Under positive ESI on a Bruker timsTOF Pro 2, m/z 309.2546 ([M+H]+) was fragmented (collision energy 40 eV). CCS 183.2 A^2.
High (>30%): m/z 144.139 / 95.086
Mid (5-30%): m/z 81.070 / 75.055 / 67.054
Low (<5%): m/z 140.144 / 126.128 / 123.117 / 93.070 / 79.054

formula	C18H32N2O2
smiles	CN(C(=O)NC1CCCC(C2CC2)C1)C1CCC(CO)CC1
name	1-(3-cyclopropylcyclohexyl)-3-[4-(hydroxymethyl)cyclohexyl]-3-methylurea
